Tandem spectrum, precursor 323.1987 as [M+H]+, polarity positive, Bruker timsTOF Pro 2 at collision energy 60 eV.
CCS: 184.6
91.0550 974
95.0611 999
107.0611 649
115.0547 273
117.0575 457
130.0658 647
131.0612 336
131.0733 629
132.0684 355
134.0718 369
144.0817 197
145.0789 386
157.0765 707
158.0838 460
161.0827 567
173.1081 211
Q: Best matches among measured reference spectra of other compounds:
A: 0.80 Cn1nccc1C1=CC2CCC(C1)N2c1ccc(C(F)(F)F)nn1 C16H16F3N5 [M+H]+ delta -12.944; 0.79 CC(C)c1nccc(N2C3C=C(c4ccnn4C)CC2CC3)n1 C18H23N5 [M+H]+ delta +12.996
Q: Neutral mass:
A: 322.1906
Q: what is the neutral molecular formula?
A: C18H22N6
Q: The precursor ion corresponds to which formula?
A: C18H23N6+
Q: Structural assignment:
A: n1(C)nccc1C1=CC2CCC(C1)N2c1cc(NC2CC2)ncn1
